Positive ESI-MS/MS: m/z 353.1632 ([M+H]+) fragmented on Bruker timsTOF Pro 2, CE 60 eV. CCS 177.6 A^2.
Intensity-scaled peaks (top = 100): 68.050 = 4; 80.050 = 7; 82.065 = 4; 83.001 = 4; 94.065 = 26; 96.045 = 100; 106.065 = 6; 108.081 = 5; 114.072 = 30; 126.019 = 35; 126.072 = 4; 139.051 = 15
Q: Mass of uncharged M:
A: 352.1547
Q: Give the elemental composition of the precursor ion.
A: C16H22FN4O4+
Q: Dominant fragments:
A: 126.072 C7H9FN+; 126.019 C5H4NO3+; 114.072 C6H9FN+; 96.045 C5H6NO+; 94.065 C6H8N+; 82.065 C5H8N+; 68.050 C4H6N+
Q: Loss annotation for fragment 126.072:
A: C9H13N3O4
Q: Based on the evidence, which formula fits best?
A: C16H21FN4O4
Q: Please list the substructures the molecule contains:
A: amide, methoxy, tertiary amine, pyrrolidine
Q: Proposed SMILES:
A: O=C(c1cc(OC)no1)N(C)CC1CC(F)CN1Cc1cc(C)no1
